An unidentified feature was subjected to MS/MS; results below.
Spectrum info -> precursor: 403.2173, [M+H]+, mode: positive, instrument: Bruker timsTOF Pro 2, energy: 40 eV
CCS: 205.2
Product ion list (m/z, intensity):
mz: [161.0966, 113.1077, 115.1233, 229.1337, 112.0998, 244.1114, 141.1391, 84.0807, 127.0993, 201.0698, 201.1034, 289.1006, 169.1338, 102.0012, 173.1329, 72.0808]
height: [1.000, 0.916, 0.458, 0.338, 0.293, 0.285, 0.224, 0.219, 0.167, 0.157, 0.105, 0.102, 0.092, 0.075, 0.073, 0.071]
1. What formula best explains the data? C21H30N4O2S
2. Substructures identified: amide; tertiary amine; thioether; benzene ring; piperazine
3. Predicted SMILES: CCN1CCN(C(=O)C(C)Sc2nnc(-c3ccc(C(C)(C)C)cc3)o2)CC1
